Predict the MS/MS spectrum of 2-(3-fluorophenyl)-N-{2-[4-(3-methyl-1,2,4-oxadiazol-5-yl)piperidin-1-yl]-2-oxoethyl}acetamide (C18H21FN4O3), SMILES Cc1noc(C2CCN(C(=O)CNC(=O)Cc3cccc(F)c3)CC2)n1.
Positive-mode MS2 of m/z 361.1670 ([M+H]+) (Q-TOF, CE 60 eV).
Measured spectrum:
strong (>30%): 84.081 [C5H10N+] 109.045 [C7H6F+]
medium (5-30%): 82.065 [C5H8N+] 83.029 94.065 [C6H8N+] 112.076 [C6H10NO+] 168.113 [C8H14N3O+]
weak (<5%): 68.049 [C4H6N+] 77.039 [C6H5+] 80.049 [C5H6N+] 93.057 110.085 [C6H10N2+] 151.112 166.098
